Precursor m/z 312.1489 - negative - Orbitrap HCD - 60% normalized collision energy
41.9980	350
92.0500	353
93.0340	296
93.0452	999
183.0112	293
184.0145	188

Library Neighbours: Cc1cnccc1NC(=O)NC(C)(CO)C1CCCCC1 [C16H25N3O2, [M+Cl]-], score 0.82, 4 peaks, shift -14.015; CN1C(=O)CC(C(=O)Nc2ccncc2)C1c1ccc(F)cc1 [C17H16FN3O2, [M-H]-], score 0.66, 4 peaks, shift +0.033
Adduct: [M+Cl]-
Formula: C15H23N3O2
Smiles: Cc1nnccc1C(=O)NC1(CO)CCCCCCC1
